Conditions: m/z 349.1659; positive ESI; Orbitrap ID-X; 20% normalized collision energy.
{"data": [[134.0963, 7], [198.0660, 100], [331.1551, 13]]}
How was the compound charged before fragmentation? [M+H]+. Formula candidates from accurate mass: C20H20N4O2 (0.0 ppm), C13H17FN10O (+4.4 ppm), C17H26F2O3S (+4.5 ppm); 31 CHNOPSFCl formulas within 5 ppm. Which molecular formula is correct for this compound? C20H20N4O2. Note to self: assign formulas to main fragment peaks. 331.1551 C20H19N4O+; 198.0660 C11H8N3O+; 134.0963 C9H12N+. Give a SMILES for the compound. CC(NC(=O)c1ccc(Nc2ncccn2)cc1)C(O)c1ccccc1.
